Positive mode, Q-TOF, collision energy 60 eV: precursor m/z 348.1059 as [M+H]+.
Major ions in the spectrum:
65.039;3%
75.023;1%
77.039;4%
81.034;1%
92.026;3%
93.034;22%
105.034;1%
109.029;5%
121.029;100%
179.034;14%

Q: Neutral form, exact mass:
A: 347.0981
Q: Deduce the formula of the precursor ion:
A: C15H17F3NO5+
Q: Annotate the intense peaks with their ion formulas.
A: 179.034 C9H7O4+; 121.029 C7H5O2+; 109.029 C6H5O2+; 93.034 C6H5O+; 77.039 C6H5+
Q: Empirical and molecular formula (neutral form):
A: C15H16F3NO5
Q: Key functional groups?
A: carboxylic acid; amide; benzene ring; morpholine; trifluoromethyl
Q: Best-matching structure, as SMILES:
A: O=C(O)COc1ccc(C(=O)N2CCOCC2CC(F)(F)F)cc1
